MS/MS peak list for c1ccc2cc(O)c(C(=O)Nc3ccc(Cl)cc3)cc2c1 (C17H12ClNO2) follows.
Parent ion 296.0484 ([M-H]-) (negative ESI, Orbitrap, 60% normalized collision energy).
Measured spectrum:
peaks <- data.frame(mass_to_charge = c(115.0549, 126.0112, 143.0498),
  abundance = c(15, 4, 100))
